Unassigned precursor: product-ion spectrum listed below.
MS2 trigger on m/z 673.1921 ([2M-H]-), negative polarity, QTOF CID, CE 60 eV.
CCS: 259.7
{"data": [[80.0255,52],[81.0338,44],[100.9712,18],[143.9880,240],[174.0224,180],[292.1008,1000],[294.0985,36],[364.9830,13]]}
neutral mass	337.0984
precursor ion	C32H37N2O10S2-
fragments	292.1008 C15H18NO3S-; 174.0224 C6H8NO3S-; 143.9880 C5H4O3S-; 81.0338 C5H5O-; 80.0255 C5H4O-
formula	C16H19NO5S
rdbe	8
groups	carboxylic acid, sulfonamide, benzene ring, furan
smiles	Cc1ccccc1C(C)N(C)S(=O)(=O)c1cc(C(=O)O)oc1C
